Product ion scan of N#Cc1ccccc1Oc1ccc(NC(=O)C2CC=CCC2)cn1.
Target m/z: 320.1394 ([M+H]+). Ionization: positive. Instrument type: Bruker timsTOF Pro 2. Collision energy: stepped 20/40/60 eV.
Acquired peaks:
320.140[100] "C19H18N3O2+"; 302.129[5] "C19H16N3O+"; 266.093[5] "C15H12N3O2+"; 248.083[4] "C15H10N3O+"; 238.062[21] "C13H8N3O2+"; 222.067[4] "C13H8N3O+"; 212.082[13] "C12H10N3O+"; 167.061[3] "C11H7N2+"; 147.056[4] "C8H7N2O+"; 119.024[18] "C6H3N2O+"; 93.045[10] "C5H5N2+"; 91.029[6] "C5H3N2+"; 81.070[18] "C6H9+"; 79.054[8] "C6H7+"
Ion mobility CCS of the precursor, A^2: 181.6
